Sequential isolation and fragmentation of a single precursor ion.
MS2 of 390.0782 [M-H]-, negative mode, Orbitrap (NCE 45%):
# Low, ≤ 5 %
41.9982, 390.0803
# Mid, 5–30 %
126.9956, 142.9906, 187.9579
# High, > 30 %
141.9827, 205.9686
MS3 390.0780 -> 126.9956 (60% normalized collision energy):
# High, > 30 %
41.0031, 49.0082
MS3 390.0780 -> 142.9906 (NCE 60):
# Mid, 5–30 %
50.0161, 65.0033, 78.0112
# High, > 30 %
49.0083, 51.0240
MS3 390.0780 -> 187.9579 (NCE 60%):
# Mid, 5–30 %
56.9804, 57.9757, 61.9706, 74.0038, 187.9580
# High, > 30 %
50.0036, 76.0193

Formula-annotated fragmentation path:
C16H21ClNO6S- -(C10H17NO5S)-> C6H4ClO-
C16H21ClNO6S- -(C10H18O4)-> C6H3ClNO2S-
Question: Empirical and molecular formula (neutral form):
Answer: C16H22ClNO6S
Question: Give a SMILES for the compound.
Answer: COCC(C)Oc1ccc(Cl)cc1S(=O)(=O)NC(=O)C1CCCOC1
